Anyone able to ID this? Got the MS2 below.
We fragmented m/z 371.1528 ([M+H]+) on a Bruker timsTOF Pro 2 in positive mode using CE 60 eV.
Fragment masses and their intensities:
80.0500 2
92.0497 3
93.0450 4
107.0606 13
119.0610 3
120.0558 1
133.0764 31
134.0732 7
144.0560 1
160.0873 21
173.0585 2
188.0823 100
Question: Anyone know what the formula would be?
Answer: C19H19FN4O3
Question: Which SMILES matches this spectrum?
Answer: Cc1cc(C)n2nc(C)c(C(=O)NCC(C(=O)O)c3ccc(F)cc3)c2n1
